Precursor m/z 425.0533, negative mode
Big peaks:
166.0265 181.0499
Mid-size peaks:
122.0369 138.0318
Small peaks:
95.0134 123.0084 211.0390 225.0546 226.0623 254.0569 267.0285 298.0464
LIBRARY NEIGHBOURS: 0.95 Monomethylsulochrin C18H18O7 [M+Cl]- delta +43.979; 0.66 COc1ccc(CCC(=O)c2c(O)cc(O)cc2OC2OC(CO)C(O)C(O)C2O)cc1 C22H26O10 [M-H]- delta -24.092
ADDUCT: [M-H]-
CANDIDATE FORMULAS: C15H21ClF5O2PS (-0.7 ppm), C18H18O10S (-3.5 ppm), C14H14F4N4O5S (-3.6 ppm), C13H16ClFN4O9 (+3.7 ppm), C17H10F4N4O5 (+4.3 ppm); 167 CHNOPSFCl formulas within 5 ppm
FORMULA: C18H18O10S
PRECURSOR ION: C18H17O10S-
CLASS: Benzene and substituted derivatives / Benzophenones
GROUPS: ester, ketone, phenol, methoxy, sulfate ester, benzene ring
SMILES: COC(=O)c1cc(OS(=O)(=O)O)cc(OC)c1C(=O)c1c(O)cc(C)cc1OC
INSTRUMENT: Orbitrap ID-X
COLLISION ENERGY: NCE 60
